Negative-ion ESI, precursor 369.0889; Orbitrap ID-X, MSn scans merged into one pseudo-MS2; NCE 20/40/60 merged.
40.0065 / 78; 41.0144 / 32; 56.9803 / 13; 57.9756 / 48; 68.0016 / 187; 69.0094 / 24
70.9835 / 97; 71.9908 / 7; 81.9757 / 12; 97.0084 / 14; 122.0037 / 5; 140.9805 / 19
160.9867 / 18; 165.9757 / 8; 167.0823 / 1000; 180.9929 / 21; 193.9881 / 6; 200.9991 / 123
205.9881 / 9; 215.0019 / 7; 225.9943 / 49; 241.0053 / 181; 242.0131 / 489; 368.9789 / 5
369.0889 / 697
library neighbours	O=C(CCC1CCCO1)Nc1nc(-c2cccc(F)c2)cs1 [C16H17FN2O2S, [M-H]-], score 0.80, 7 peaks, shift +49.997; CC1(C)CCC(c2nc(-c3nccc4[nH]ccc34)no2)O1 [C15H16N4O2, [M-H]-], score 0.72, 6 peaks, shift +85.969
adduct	[M-H]-
candidate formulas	C17H17F3N2O2S (-0.3 ppm), C13H23ClN2O6S (-1.0 ppm), C9H16ClF5N6O2 (+5.0 ppm); 69 CHNOPSFCl formulas within 5 ppm
formula	C17H17F3N2O2S
precursor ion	C17H16F3N2O2S-
fragments	242.0131 C10H5F3N2S-; 241.0053 C10H4F3N2S-; 225.9943 C10H3F3NS-
smiles	CC1(C(=O)Nc2nc(-c3cccc(C(F)(F)F)c3)cs2)CCOCC1
